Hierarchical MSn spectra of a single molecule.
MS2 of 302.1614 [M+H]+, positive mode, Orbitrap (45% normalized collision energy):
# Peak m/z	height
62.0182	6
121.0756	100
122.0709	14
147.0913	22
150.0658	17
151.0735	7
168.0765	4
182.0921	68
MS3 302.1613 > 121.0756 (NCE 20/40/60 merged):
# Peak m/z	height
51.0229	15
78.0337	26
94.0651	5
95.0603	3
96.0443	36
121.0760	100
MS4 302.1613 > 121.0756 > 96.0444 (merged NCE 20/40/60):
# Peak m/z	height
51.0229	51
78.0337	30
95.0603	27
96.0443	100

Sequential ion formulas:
C15H20N5O2+ -(C8H11N3O2)-> C7H9N2+
FORMULA	C15H19N5O2
SMILES	c1cccnc1N1CCN(c2nc(=O)cc(COC)[nH]2)CC1
